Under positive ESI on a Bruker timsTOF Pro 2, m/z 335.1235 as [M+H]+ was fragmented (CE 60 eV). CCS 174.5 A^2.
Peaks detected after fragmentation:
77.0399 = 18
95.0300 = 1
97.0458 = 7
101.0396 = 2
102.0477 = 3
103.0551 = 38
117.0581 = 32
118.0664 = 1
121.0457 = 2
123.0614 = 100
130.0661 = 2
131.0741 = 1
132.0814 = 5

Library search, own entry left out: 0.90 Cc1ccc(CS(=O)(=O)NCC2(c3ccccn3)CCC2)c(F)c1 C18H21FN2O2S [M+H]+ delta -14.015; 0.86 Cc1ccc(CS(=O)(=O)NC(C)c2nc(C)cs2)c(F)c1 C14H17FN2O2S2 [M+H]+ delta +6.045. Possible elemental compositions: C10H19FN8S2 (+1.2 ppm), C11H18F4N2O5 (+3.1 ppm), C17H19FN2O2S (+3.3 ppm), C12H14N8O4 (+7.3 ppm); 77 CHNOPSFCl formulas within 10 ppm. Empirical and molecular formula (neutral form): C17H19FN2O2S. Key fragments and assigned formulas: 123.0614 C8H8F+; 97.0458 C6H6F+. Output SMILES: Cc1ccc(CS(=O)(=O)NCC2(c3ccccn3)CC2)c(F)c1.
